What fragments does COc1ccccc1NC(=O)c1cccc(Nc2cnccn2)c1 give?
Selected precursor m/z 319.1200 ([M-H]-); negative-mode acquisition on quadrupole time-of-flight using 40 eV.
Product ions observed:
#1 107.036 / 0.03
#2 134.025 / 1.00
#3 167.047 / 0.06
#4 168.055 / 0.11
#5 169.064 / 0.51
#6 170.073 / 0.02
#7 258.067 / 0.02
#8 260.085 / 0.09
#9 285.080 / 0.30
#10 287.092 / 0.03
#11 303.088 / 0.56
Ion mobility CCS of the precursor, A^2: 200.1
